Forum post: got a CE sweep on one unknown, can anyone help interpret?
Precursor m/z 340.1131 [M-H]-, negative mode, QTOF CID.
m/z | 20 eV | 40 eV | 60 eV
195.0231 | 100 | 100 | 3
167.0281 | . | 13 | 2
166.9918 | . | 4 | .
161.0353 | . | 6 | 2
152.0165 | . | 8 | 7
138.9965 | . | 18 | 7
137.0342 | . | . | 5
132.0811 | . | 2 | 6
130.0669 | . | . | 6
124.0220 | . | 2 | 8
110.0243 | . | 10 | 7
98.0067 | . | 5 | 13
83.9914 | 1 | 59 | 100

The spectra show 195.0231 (C8H7N2O2S-) as the strongest signal at low energy, with 83.9914 (C3H2NS-) taking its place at high energy.
Q: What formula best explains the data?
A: C18H19N3O2S
Q: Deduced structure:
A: O=C(NCc1nccs1)C1CC(=O)N(c2ccc3c(c2)CCC3)C1
